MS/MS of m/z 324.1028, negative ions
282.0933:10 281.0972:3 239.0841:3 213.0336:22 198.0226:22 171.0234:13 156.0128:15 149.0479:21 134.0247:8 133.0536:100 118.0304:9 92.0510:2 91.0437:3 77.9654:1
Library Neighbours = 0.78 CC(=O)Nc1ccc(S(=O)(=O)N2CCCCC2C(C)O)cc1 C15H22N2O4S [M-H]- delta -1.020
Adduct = [M-H]-
Candidate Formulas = C14H19N3O4S (+1.4 ppm), C13H21ClFNO5 (+2.6 ppm), C14H20ClN5S (-8.4 ppm); 55 CHNOPSFCl formulas within 10 ppm
Formula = C14H19N3O4S
Precursor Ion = C14H18N3O4S-
Fragments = 282.0933 C12H16N3O3S-; 213.0336 C8H9N2O3S-; 198.0226 C8H8NO3S-; 171.0234 C6H7N2O2S-; 156.0128 C6H6NO2S-; 133.0536 C8H7NO-; 118.0304 C7H4NO-
Rdbe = 7
Smiles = CC(=O)Nc1ccc(S(=O)(=O)N2CCC(C(N)=O)CC2)cc1
Name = 1-(4-acetamidobenzenesulfonyl)piperidine-4-carboxamide
Instrument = Bruker timsTOF Pro 2
Collision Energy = 40 eV
Ccs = 167.0
